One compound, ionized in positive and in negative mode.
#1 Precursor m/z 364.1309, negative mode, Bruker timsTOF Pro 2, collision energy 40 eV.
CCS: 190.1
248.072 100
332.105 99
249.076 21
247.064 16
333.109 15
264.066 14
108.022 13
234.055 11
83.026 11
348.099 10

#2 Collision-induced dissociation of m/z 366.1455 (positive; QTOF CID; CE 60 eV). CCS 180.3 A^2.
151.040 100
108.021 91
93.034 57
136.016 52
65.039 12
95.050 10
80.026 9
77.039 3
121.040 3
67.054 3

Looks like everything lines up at 365.1382 from 364.1309 as [M-H]-, 365.1382 from 366.1455 as [M+H]+ neutral.
{"formula": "C20H19N3O4", "fragments": "from the [M-H]- precursor, 332.105 C19H14N3O3-; 264.066 C16H10NO3-; 248.072 C16H10NO2-; 247.064 C16H9NO2-; 108.022 C4H2N3O-", "smiles": "COc1ccc(O)cc1C(=O)N1Cc2ccccc2CC1c1nnc(C)o1"}
